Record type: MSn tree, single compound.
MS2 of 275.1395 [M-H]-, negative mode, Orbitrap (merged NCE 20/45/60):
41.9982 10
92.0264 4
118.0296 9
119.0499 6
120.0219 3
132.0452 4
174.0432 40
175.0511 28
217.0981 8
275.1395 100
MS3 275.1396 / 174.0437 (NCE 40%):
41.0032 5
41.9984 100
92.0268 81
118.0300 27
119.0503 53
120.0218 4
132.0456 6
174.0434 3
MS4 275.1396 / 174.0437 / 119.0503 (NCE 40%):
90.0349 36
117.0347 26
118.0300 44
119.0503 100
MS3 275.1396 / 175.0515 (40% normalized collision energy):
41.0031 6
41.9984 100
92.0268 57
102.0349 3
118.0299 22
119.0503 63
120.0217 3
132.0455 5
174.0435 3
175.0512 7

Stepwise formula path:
C15H19N2O3-, minus C6H13O gives C9H6N2O2-
C15H19N2O3-, minus C6H12O gives C9H7N2O2-
{"formula": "C15H20N2O3", "smiles": "CC(C)(O)C(C)(C)NC(=O)Cc1noc2ccccc12"}
